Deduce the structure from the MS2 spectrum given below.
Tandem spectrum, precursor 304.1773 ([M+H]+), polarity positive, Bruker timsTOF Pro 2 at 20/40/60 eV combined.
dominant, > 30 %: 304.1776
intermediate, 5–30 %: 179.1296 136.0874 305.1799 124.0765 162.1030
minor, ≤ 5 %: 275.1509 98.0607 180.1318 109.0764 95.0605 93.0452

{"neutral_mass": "303.1695", "formula": "C15H21N5O2", "groups": "amide, lactam, piperazine, pyrimidine", "smiles": "Cc1nccc(N2CCN(C(=O)C3CCC(=O)NC3)CC2)n1", "name": "5-[4-(2-methylpyrimidin-4-yl)piperazine-1-carbonyl]piperidin-2-one"}
